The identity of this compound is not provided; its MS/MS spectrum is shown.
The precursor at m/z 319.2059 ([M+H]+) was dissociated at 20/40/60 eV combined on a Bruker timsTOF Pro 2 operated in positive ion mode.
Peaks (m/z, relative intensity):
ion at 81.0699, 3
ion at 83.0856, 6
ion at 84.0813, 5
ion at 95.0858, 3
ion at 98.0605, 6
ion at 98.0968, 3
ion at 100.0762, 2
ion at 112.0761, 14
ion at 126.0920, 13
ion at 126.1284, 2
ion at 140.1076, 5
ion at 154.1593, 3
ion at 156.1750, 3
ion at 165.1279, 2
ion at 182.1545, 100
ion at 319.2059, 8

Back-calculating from [M+H]+, 319.2059 - 1.0073 yields a neutral mass of 318.1986 Da.
Considering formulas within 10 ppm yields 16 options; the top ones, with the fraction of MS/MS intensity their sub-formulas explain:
C13H24F2N6O +2.1 ppm, 100%
C15H30N2O3S +2.9 ppm, 100%
C12H26N6O4 -9.2 ppm, 100%
Fragment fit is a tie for C15H30N2O3S and C12H26N6O4. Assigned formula C15H30N2O3S (+2.9 ppm, RDBE 2).
Observed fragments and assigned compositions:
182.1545 C11H20NO+, loss of C4H11NO2S
140.1076 C8H14NO+, loss of C7H17NO2S
126.0920 C7H12NO+, loss of C8H19NO2S
112.0761 C6H10NO+, loss of C9H21NO2S
98.0605 C5H8NO+, loss of C10H23NO2S
84.0813 C5H10N+, loss of C10H21NO3S; tetrahydropyridinium (piperidine type)
83.0856 C6H11+, loss of C9H20N2O3S
Structural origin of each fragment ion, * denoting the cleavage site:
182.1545 *C(=O)N1CCCCC1CCC(C)C
140.1076 *CCC1CCCCN1C(*)=O
126.0920 *CC1CCCCN1C(*)=O
112.0761 *C(=O)N1CCCCC1*
Spectrum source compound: CC(C)CCC1CCCCN1C(=O)NC(C)CS(C)(=O)=O, C15H30N2O3S.
